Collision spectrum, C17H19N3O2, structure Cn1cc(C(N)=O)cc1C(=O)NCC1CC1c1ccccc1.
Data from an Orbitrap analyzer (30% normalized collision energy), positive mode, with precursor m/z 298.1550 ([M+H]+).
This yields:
# Mass,intensity,label
281.1289,5,C17H17N2O2+
257.0954,5,
151.0499,88,C7H7N2O2+
131.0852,39,C10H11+
125.0706,39,C6H9N2O+
108.0440,74,C6H6NO+
94.0648,2,C6H8N+
91.0539,6,C7H7+
82.0648,100,C5H8N+
